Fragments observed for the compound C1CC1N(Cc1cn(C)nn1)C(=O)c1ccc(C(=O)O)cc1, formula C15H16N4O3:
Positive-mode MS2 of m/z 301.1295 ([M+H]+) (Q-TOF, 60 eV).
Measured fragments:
strong (>30%): 65.039 93.034 [C6H5O+] 121.029 [C7H5O2+] 149.027
medium (5-30%): 75.024 [C6H3+] 103.018 [C7H3O+]
weak (<5%): 68.050 [C4H6N+] 74.016 [C6H2+] 139.040 148.041 [C8H6NO2+]
Ion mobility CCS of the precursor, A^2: 173.3
